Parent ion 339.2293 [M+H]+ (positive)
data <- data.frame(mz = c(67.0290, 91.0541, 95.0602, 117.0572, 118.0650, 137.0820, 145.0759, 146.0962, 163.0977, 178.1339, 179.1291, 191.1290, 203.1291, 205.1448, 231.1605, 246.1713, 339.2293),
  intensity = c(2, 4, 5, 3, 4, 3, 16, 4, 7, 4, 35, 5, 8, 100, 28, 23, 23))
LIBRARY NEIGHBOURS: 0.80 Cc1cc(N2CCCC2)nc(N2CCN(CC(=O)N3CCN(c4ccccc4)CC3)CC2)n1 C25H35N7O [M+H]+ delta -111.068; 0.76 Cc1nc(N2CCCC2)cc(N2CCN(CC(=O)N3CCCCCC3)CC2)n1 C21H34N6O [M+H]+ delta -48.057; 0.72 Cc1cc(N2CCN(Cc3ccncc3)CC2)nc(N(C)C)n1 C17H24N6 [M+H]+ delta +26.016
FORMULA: C19H26N6
FRAGMENTS: 231.1605 C13H19N4+, 205.1448 C11H17N4+, 179.1291 C9H15N4+
NAME: 4-methyl-2-{4-[(pyridin-3-yl)methyl]piperazin-1-yl}-6-(pyrrolidin-1-yl)pyrimidine
SMILES: Cc1cc(N2CCCC2)nc(N2CCN(Cc3cccnc3)CC2)n1
INSTRUMENT: Orbitrap ID-X, MSn scans merged into one pseudo-MS2
COLLISION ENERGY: merged NCE 20/40/45/60
